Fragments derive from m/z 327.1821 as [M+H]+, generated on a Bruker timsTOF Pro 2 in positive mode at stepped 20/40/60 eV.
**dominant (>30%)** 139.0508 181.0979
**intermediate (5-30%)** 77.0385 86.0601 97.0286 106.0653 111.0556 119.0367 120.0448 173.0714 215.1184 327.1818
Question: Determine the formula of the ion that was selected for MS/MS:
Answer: C18H23N4O2+
Question: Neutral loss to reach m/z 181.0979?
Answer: C9H10N2
Question: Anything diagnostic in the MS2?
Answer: 77.0385 = phenyl
Question: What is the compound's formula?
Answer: C18H22N4O2
Question: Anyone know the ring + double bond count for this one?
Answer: 10
Question: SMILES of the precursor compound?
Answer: CC(C)c1noc(CCCC(=O)N(CCC#N)c2ccccc2)n1
Question: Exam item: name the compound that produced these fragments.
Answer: N-(2-cyanoethyl)-N-phenyl-4-[3-(propan-2-yl)-1,2,4-oxadiazol-5-yl]butanamide
